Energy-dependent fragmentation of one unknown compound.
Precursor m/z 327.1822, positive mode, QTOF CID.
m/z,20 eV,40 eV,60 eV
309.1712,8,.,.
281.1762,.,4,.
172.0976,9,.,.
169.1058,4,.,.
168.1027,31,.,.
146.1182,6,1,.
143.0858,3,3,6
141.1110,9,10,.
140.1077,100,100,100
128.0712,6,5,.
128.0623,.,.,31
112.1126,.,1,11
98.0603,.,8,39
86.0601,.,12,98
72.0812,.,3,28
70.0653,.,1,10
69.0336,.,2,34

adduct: [M+H]+
fragments: 168.1027 C9H14NO2+; 140.1077 C8H14NO+; 112.1126 C7H14N+; 98.0603 C5H8NO+; 86.0601 C4H8NO+; 72.0812 C4H10N+; 70.0653 C4H8N+; 69.0336 C4H5O+
formula: C18H22N4O2
smiles: CC(C)C(C(=O)Nc1ccn(-c2ccccc2)n1)N1CCCC1=O
name: 3-methyl-2-(2-oxopyrrolidin-1-yl)-N-(1-phenyl-1H-pyrazol-3-yl)butanamide
